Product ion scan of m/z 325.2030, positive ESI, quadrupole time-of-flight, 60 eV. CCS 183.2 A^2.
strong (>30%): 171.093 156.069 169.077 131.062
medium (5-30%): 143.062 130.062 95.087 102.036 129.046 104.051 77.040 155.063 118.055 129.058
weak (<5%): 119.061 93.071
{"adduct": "[M+H]+", "neutral_mass": "324.1950", "precursor_ion": "C19H25N4O+", "fragments": "171.093 C11H11N2+, 169.077 C11H9N2+, 156.069 C10H8N2+", "diagnostic_ions": "77.040 = phenyl", "formula": "C19H24N4O", "rdbe": "10", "groups": "urea, benzene ring, piperidine, imidazole", "smiles": "O=C(NCc1nc2ccccc2n1C1CC1)N1CCCC2(CC2)C1"}
